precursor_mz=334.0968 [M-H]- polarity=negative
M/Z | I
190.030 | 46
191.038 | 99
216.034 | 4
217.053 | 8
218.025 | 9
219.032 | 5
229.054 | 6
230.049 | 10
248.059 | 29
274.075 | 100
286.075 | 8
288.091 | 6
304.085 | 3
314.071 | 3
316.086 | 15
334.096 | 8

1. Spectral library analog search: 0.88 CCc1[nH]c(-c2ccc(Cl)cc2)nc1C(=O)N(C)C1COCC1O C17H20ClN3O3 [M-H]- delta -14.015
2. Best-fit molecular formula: C16H18ClN3O3
3. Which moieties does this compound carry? amide, alcohol, benzene ring, imidazole, aryl chloride
4. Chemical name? 2-(3-chlorophenyl)-N-[(3R,4S)-4-hydroxyoxolan-3-yl]-N,5-dimethyl-1H-imidazole-4-carboxamide
5. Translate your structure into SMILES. Cc1[nH]c(-c2cccc(Cl)c2)nc1C(=O)N(C)C1COCC1O
6. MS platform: Bruker timsTOF Pro 2
7. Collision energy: 40 eV
8. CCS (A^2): 179.6
